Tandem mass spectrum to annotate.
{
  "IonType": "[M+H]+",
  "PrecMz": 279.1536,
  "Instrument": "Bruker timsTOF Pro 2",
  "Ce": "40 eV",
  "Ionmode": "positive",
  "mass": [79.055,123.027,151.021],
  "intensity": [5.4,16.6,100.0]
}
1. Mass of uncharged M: 278.1453
2. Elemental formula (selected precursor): C15H23N2OS+
3. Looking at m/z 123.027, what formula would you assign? C7H7S+
4. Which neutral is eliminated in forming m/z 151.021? C7H16N2
5. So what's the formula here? C15H22N2OS
6. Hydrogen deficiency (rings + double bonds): 6
7. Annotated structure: CCCN(C(=O)c1ccc(SC)cc1)C1CCNC1
